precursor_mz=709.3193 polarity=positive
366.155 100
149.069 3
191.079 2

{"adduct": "[2M+Na]+", "neutral_mass": "343.1644", "formula": "C17H21N5O3", "fragments": "366.155 C17H21N5NaO3+", "groups": "amide; methoxy; benzene ring; piperidine", "smiles": "COc1ccc(-n2nnc(C(=O)N3CCCCC3C(N)=O)c2C)cc1", "instrument": "Bruker timsTOF Pro 2", "collision_energy": "stepped 20/40/60 eV", "ccs": "266.2"}
